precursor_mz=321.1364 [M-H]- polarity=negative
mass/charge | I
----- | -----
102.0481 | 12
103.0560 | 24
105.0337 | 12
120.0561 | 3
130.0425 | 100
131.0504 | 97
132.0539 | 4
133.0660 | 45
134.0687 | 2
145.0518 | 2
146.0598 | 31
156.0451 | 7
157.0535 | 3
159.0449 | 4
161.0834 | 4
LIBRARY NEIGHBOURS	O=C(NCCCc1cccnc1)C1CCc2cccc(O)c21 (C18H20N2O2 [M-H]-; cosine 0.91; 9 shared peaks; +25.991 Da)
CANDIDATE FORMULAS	C11H23F4N2O2P (+1.1 ppm), C18H18N4O2 (+2.2 ppm), C15H22ClF3N2 (+4.1 ppm), C17H22O6 (+6.3 ppm); 39 CHNOPSFCl formulas within 10 ppm
FORMULA	C18H18N4O2
FRAGMENTS	133.0660 C9H9O-, 131.0504 C9H7O-, 130.0425 C7H4N3-
SMILES	Cc1nn(C)c2ncc(NC(=O)C3CCc4cccc(O)c43)cc12
INSTRUMENT	Bruker timsTOF Pro 2
COLLISION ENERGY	60 eV
CCS	181.7
